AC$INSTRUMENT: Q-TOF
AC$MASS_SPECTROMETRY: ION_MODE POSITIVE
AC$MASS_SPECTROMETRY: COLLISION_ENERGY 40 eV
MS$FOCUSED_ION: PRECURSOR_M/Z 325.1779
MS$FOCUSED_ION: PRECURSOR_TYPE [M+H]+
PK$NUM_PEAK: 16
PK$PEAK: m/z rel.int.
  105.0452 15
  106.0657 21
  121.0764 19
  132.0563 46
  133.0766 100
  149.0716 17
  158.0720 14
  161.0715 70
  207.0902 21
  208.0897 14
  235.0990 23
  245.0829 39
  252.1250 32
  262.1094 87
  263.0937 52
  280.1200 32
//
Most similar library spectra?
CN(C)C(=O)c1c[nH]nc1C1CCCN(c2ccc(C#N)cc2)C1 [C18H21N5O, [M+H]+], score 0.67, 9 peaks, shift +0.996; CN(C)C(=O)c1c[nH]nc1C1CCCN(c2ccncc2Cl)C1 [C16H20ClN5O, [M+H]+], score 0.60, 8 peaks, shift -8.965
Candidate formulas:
C17H20N6O (+2.4 ppm), C17H28N2S2 (+3.8 ppm), C12H20F4N6 (+6.4 ppm), C10H25N6O4P (+9.7 ppm); 35 CHNOPSFCl formulas within 10 ppm
Predicted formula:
C17H20N6O
What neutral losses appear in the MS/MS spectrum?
C2H7N (dimethylamine or ethylamine) to 280.1200
Please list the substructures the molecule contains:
amide; nitrile; pyridine; piperidine; pyrazole
Structure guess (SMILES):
CN(C)C(=O)c1c[nH]nc1C1CCCN(c2cccnc2C#N)C1
